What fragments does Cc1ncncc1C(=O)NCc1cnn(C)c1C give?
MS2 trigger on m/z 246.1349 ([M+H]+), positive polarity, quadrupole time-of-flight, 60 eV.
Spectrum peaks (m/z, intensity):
m/z (Th),height (%),assignment
109.0765,100,C6H9N2+
93.0453,14,C5H5N2+
121.0400,10,C6H5N2O+
66.0343,10,C4H4N+
82.0656,8,
80.0500,8,C5H6N+
94.0293,7,
97.0768,6,C5H9N2+
107.0611,4,C6H7N2+
68.0502,4,
Ion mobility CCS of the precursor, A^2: 163.3
